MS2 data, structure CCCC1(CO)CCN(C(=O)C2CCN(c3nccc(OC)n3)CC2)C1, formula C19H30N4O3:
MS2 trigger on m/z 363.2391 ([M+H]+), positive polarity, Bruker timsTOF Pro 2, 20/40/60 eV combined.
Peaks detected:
large, > 30 % at m/z 192.1140 220.1089 363.2411.
medium, 5–30 % at m/z 109.0406 138.0670 144.1389 164.0828.
small, ≤ 5 % at m/z 190.0980.
CCS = 189.9
